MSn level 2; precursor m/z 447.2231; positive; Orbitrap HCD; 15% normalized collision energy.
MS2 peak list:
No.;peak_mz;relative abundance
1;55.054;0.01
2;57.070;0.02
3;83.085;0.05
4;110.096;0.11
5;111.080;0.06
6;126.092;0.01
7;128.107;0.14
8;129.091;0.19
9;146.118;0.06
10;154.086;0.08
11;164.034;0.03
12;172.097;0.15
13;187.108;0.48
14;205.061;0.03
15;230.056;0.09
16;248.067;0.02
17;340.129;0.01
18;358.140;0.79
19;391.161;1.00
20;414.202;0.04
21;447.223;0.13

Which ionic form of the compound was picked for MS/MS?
[M+H]+
For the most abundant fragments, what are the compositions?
391.161 C18H23N4O6+; 358.140 C18H20N3O5+; 187.108 C8H15N2O3+
In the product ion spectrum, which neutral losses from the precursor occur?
C4H8 (butene) to 391.161
What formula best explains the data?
C22H30N4O6
RDBE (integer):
10
Canonical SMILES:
c1(-c2ccc(NC(=O)OC(C)(C)C)cc2)cc(C(=O)NCCCCCCC(=O)NO)no1
